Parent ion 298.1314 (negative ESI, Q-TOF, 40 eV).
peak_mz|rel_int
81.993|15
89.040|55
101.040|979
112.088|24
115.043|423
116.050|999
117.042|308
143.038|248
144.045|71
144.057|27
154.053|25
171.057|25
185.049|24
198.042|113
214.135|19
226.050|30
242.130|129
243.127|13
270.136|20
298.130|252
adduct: [M-H]-
neutral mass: 299.1382
formula: C15H17N5O2
smiles: CN1CCCN(C(=O)c2nn[nH]c2-c2ccccc2)CC1=O
